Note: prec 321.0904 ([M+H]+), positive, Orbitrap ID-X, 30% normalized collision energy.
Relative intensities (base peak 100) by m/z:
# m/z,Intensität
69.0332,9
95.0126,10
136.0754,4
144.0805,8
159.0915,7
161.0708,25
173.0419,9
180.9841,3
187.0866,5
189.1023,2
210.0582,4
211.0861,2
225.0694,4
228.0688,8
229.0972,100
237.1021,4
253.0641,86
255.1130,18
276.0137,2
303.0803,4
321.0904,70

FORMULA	C15H16N2O4S
GROUPS	amide; aniline nitrogen; sulfonamide; benzene ring; furan
SMILES	Cc1ccc(N2CCCS2(=O)=O)cc1NC(=O)c1ccco1
